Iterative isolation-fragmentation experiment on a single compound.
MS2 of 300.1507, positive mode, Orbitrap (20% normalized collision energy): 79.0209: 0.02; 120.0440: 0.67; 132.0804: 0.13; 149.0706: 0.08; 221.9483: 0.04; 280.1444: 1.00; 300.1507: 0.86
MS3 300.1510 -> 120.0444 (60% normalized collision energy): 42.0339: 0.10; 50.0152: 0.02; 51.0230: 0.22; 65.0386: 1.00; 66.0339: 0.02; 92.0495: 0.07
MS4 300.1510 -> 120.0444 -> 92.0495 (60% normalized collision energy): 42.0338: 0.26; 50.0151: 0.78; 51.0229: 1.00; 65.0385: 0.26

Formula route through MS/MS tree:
C17H19FN3O+ -(C10H13FN2)-> C7H6NO+ -(CO)-> C6H6N+
By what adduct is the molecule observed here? [M+H]+. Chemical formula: C17H18FN3O. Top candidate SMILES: Cc1ccc(C(=O)N2CCC(F)(c3cccnc3)CC2)cn1.
